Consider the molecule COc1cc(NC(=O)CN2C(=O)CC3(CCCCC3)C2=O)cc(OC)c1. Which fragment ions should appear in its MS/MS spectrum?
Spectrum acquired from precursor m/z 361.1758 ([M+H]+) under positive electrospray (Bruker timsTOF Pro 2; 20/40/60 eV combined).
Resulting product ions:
Dominant (>30%): [95.086 / 152.108 / 180.103 / 208.097]
Intermediate (5-30%): [67.055 / 81.070 / 109.065 / 109.102 / 123.081 / 154.087 / 361.177]
Ion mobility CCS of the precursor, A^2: 190.9
